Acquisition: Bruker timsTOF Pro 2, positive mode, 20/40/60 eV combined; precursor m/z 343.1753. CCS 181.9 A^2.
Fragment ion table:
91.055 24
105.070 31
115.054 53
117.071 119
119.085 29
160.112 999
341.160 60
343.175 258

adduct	[M+H]+
formula	C18H22N4O3
smiles	CC(C(=O)N1CCC2(C1)NC(=O)NC2=O)N1CCc2ccccc2C1
name	7-[2-(1,2,3,4-tetrahydroisoquinolin-2-yl)propanoyl]-1,3,7-triazaspiro[4.4]nonane-2,4-dione
